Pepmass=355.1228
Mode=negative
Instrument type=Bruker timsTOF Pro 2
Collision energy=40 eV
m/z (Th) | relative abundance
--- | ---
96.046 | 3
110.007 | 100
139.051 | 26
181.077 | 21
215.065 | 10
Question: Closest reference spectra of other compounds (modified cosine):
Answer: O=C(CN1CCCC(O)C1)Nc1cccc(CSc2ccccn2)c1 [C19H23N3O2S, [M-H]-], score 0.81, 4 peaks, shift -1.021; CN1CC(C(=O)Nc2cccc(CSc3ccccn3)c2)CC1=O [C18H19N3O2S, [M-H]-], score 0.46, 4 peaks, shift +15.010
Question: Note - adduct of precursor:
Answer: [M-H]-
Question: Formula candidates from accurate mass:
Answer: C18H20N4O2S (-1.7 ppm), C14H22F2O8 (+5.1 ppm), C15H27ClFO4P (-5.3 ppm), C15H18F6N2O (-6.3 ppm), C12H22F2N4O4S (-8.2 ppm); 80 CHNOPSFCl formulas within 10 ppm
Question: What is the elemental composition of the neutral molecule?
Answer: C18H20N4O2S
Question: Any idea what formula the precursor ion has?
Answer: C18H19N4O2S-
Question: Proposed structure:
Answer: NC(=O)C1(NCC(=O)Nc2cccc(CSc3ccccn3)c2)CC1
